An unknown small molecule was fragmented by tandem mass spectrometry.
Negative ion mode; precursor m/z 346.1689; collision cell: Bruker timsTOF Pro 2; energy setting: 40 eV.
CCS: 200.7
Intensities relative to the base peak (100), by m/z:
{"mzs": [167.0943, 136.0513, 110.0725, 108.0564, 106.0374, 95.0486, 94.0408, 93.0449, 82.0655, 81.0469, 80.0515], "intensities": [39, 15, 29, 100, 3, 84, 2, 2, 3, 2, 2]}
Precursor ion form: [M-H]-
What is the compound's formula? C17H22FN5O2
Structure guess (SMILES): CNC(=O)Cn1nc(NC(=O)NC(C)c2ccc(C)c(F)c2)cc1C
